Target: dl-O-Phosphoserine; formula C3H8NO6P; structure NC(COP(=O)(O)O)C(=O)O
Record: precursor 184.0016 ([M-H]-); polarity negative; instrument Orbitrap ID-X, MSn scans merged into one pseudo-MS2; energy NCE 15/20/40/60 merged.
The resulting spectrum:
(62.964 20) = O2P-;(78.959 1000) = O3P-;(96.969 430) = H2O4P-;(184.001 39) = C3H7NO6P-
